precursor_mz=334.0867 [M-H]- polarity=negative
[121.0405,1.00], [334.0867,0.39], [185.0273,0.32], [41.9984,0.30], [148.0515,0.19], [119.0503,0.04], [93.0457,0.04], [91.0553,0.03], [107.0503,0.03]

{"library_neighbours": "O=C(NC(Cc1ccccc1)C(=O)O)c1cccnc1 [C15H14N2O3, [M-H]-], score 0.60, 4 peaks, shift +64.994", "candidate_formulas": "C15H17N3O4S (0.0 ppm), C15H14F5NO2 (-1.5 ppm), C10H17F4N3O3S (+3.9 ppm), C17H18ClNO4 (+4.6 ppm), C13H22NO5PS (-4.9 ppm); 42 CHNOPSFCl formulas within 5 ppm", "formula": "C15H17N3O4S", "diagnostic_ions": "41.9984 = cyanate", "groups": "methoxy, sulfonamide, benzene ring, pyrimidine", "smiles": "COc1ccc(C)cc1S(=O)(=O)N1CCc2nc[nH]c(=O)c2C1", "instrument": "Orbitrap ID-X, MSn scans merged into one pseudo-MS2", "collision_energy": "stepped or merged NCE 20/30/40/60"}
